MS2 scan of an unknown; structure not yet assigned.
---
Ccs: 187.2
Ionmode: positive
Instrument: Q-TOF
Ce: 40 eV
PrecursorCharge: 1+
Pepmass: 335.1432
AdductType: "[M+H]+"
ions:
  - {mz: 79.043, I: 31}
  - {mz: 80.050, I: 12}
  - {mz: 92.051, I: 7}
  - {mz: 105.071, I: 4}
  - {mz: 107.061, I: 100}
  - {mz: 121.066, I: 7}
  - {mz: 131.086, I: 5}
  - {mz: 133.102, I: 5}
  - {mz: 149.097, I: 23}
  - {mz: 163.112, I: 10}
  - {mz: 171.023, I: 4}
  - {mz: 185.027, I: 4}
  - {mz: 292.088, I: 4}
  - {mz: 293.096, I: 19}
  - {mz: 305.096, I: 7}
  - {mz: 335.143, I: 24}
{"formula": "C17H22N2O3S", "smiles": "COc1cc(C)c(S(=O)(=O)NCc2cccnc2)cc1C(C)C"}
